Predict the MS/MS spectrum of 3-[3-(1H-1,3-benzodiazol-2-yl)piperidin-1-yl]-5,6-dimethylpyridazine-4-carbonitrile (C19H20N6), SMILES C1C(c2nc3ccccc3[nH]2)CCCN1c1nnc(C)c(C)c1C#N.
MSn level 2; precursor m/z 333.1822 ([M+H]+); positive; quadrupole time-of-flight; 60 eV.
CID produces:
+++ over 30%: 169.077 [C11H9N2+] / 170.084 [C11H10N2+] / 185.108 [C12H13N2+]
++ 5 to 30%: 119.061 [C7H7N2+] / 131.061 [C8H7N2+] / 132.067 [C8H8N2+] / 145.077 [C9H9N2+] / 156.069 [C10H8N2+]
Ion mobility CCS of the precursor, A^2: 181.1
